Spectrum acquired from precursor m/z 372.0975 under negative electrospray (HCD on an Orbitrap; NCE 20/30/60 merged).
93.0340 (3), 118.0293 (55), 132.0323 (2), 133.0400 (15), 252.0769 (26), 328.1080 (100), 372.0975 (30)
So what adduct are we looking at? [M-H]-. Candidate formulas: C13H19N5O6S (-2.2 ppm), C18H19ClF3NO2 (-2.3 ppm), C21H15N3O4 (-4.0 ppm); 61 CHNOPSFCl formulas within 5 ppm. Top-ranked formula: C21H15N3O4. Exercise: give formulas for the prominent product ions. 328.1080 C20H14N3O2-, 252.0769 C14H10N3O2-. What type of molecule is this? Triazoles. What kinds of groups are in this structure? carboxylic acid, phenol, benzene ring. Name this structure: Deferasirox. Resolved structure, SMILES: O=C(O)c1ccc(-n2nc(-c3ccccc3O)nc2-c2ccccc2O)cc1.
